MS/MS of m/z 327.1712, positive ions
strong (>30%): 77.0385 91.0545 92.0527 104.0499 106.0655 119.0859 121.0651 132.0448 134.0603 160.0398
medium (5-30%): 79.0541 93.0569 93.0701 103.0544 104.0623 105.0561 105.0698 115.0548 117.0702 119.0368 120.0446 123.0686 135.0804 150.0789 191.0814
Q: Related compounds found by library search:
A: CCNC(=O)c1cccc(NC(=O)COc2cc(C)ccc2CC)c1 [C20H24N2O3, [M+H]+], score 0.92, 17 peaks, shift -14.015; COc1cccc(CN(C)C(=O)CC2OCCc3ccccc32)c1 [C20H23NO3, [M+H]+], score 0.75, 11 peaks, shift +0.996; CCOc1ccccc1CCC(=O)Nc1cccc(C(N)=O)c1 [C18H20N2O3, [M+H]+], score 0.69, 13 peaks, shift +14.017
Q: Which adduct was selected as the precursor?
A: [M+H]+
Q: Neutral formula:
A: C19H22N2O3
Q: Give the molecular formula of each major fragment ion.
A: 134.0603 C8H8NO+; 121.0651 C8H9O+; 91.0545 C7H7+
Q: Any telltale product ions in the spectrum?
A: 77.0385 = phenyl
Q: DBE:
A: 10
Q: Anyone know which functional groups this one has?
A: amide, benzene ring
Q: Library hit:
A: N-methyl-3-[2-(2,3,6-trimethylphenoxy)acetamido]benzamide
Q: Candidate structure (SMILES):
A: CNC(=O)c1cccc(NC(=O)COc2c(C)ccc(C)c2C)c1
Q: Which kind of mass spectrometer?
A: Bruker timsTOF Pro 2
Q: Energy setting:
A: 60 eV
Q: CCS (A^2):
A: 192.6
